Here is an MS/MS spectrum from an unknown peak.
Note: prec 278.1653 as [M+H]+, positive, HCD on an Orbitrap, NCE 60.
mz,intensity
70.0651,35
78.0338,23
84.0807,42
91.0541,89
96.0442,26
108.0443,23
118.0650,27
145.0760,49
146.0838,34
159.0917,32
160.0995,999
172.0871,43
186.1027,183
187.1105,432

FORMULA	C18H19N3
SMILES	Cc1nc(-c2cccc(NCc3ccccc3)c2)[nH]c1C
